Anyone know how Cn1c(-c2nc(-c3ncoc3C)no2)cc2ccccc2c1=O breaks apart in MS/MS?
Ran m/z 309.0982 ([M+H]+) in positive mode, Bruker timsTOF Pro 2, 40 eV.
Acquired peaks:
INTENSE (30-100%):
89.039 / 131.050 / 158.061 [C10H8NO+]
MODERATE (5-30%):
103.055 / 117.034
FAINT (0-5%):
130.066 [C9H8N+] / 143.036 / 183.054
Ion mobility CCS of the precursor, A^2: 171.9
